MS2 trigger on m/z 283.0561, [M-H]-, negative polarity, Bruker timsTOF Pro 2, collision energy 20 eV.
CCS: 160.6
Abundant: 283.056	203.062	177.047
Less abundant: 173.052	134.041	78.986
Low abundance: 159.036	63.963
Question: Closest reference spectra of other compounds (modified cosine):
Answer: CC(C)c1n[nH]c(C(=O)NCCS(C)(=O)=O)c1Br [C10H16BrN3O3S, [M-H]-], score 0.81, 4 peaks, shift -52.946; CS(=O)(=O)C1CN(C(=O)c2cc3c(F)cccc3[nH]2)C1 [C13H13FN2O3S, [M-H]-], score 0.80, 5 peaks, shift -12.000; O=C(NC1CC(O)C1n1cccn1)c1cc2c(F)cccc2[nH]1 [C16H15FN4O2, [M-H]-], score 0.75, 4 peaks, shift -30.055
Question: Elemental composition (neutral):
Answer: C12H13FN2O3S
Question: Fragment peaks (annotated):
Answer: 203.062 C11H8FN2O-, 177.047 C9H6FN2O-, 78.986 CH3O2S-
Question: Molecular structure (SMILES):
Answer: CS(=O)(=O)CCNC(=O)c1c[nH]c2ccc(F)cc12
Question: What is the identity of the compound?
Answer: 5-fluoro-N-(2-methanesulfonylethyl)-1H-indole-3-carboxamide
